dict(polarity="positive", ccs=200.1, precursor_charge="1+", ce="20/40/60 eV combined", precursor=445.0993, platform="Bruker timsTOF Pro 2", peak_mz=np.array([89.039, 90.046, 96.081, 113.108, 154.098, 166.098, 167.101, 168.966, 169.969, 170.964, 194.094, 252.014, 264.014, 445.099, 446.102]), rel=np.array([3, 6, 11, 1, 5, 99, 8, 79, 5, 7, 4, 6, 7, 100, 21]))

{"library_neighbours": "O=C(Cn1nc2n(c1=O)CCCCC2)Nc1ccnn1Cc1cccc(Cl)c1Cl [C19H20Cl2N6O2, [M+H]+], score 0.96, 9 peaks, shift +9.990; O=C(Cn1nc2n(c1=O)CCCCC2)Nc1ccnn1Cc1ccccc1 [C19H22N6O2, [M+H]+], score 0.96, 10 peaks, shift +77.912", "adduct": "[M+H]+", "formula": "C19H21BrN6O2", "fragments": "264.014 C11H11BrN3+, 252.014 C10H11BrN3+, 168.966 C7H6Br+, 166.098 C8H12N3O+, 90.046 C7H6+", "smiles": "O=C(Cn1nc2n(c1=O)CCCCC2)Nc1ccnn1Cc1cccc(Br)c1"}
